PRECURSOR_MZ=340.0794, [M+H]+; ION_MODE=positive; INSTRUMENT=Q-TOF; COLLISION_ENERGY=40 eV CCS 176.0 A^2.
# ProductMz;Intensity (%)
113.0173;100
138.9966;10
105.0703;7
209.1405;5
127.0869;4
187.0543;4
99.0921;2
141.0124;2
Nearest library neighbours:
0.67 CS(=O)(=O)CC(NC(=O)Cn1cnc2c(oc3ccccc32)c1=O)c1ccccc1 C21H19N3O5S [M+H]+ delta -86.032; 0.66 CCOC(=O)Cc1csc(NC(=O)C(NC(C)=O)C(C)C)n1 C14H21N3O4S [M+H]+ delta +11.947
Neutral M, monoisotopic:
339.0711
Elemental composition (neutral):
C14H17N3O3S2
Major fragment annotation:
187.0543 C7H11N2O2S+; 138.9966 C5H3N2OS+; 113.0173 C4H5N2S+
Can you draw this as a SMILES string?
c1csc(CCNC(=O)Nc2nc(CC(=O)OCC)cs2)c1
